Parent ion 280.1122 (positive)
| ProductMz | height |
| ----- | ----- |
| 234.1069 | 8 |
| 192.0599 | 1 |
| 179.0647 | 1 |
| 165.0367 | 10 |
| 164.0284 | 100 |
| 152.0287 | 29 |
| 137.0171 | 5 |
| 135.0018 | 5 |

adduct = [M+H]+
candidate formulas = C21H13N (+0.4 ppm), C10H18FN3O3S (-1.3 ppm), C13H17N3O2S (+2.8 ppm), C8H17F4N3OS (+7.4 ppm); 24 CHNOPSFCl formulas within 10 ppm
formula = C13H17N3O2S
fragments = 234.1069 C12H16N3S+, 164.0284 C7H6N3S+, 152.0287 C6H6N3S+
groups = carboxylic acid; thiophene; pyrimidine
smiles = CCC(CC)(CNc1ncnc2ccsc12)C(=O)O
instrument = Bruker timsTOF Pro 2
collision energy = 40 eV
ccs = 161.3
